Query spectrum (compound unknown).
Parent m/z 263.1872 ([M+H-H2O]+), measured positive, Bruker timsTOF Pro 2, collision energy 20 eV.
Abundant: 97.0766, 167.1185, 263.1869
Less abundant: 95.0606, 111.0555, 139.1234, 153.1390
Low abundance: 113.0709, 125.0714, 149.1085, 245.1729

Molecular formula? C14H24N4O2
Annotated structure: C(N)C(NC(=O)COCc1nccn1C)C1CCCC1
